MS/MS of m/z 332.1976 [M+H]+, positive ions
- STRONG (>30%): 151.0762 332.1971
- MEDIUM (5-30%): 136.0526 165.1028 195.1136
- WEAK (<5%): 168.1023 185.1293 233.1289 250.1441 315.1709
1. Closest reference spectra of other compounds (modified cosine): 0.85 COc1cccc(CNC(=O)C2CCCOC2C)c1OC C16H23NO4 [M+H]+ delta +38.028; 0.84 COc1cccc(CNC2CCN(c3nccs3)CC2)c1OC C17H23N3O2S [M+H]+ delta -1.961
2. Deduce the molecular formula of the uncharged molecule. C18H25N3O3
3. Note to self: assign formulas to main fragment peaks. 315.1709 C18H23N2O3+, 250.1441 C14H20NO3+, 165.1028 C9H13N2O+, 151.0762 C9H11O2+, 136.0526 C6H6N3O+
4. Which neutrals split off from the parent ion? H3N (ammonia) to 315.1709
5. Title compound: (2R,3S)-N-[(2,3-dimethoxyphenyl)methyl]-2-(1-methyl-1H-pyrazol-4-yl)oxan-3-amine
6. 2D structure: COc1cccc(CNC2CCCOC2c2cnn(C)c2)c1OC
7. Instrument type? Bruker timsTOF Pro 2
8. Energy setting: 20 eV
9. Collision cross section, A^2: 177.3
